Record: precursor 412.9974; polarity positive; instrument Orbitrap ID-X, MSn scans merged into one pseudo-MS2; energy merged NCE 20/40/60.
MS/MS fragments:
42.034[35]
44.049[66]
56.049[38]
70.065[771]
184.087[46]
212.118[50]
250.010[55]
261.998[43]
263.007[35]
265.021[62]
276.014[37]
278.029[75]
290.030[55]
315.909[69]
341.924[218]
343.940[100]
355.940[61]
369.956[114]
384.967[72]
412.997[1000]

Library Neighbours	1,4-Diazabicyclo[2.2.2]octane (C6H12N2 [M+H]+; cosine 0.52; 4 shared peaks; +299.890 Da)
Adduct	[M+H]+
Neutral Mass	411.9898
Formula	C15H18Br2N4
Precursor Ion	C15H19Br2N4+
Smiles	Cc1c(Br)c(Br)c2c3c1nc(N1CCNCC1)n3CCC2
